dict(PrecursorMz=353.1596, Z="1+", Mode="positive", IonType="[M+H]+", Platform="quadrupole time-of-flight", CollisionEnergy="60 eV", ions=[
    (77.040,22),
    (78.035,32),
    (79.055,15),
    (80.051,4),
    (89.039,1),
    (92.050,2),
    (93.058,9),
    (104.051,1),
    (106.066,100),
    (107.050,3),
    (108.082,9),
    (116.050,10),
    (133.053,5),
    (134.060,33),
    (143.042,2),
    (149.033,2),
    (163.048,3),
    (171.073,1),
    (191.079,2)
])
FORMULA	C17H19F3N4O
FRAGMENTS	134.060 C8H8NO+
GROUPS	amide, pyridine, piperidine, imidazole, trifluoromethyl
SMILES	CCc1cnccc1C(=O)N1CCCC(c2ncc(C(F)(F)F)[nH]2)C1
